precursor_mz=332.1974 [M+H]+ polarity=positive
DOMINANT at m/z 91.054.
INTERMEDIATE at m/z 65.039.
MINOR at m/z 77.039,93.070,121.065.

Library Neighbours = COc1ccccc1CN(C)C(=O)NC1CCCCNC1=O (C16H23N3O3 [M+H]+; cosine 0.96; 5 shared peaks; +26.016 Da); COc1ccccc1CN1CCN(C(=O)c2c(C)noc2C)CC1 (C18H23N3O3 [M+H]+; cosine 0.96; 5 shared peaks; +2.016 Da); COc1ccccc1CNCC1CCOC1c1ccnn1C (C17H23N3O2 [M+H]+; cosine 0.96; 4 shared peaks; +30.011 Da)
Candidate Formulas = C11H25N9OS (-0.5 ppm), C18H25N3O3 (+1.6 ppm), C12H27F2N3O5 (-5.3 ppm), C15H29N3O3S (-8.6 ppm); 23 CHNOPSFCl formulas within 10 ppm
Formula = C18H25N3O3
Diagnostic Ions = 91.054 = benzyl/tropylium; 77.039 = phenyl
Name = (2R,3S)-2-[1-(2-methoxyethyl)-1H-pyrazol-4-yl]-N-[(2-methoxyphenyl)methyl]oxolan-3-amine
Smiles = COCCn1cc(C2OCCC2NCc2ccccc2OC)cn1
Instrument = Bruker timsTOF Pro 2
Collision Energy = 60 eV
Ccs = 181.8
